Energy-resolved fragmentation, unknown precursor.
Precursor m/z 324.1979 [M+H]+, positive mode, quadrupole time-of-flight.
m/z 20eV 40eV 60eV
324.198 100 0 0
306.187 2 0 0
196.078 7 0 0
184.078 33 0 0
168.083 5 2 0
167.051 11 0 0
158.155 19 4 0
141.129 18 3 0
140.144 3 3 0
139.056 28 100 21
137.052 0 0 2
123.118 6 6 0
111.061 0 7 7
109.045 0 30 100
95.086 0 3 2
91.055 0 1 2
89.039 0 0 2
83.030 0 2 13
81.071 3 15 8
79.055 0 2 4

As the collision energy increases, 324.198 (C18H27FNO3+) gives way to 109.045 (C7H6F+) as the dominant ion.
Suggest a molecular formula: C18H26FNO3. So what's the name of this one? 2-(5-fluoro-2-methoxyphenyl)-N-{[2-(propan-2-yl)oxan-3-yl]methyl}acetamide. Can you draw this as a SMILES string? COc1ccc(F)cc1CC(=O)NCC1CCCOC1C(C)C.
